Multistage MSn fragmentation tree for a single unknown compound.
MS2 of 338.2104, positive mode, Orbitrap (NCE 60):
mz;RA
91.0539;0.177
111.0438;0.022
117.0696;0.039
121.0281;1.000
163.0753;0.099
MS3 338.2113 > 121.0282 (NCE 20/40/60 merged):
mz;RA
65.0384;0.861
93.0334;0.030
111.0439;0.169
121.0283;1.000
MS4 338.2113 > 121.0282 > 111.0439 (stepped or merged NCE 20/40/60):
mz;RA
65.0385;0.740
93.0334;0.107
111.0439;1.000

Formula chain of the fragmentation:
C22H28NO2+ -(C15H23N)-> C7H5O2+
Ionized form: [M+H]+
Molecular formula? C22H27NO2
Molecular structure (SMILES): C(C)COc1ccc(C(=O)N2CCC(Cc3ccccc3)CC2)cc1
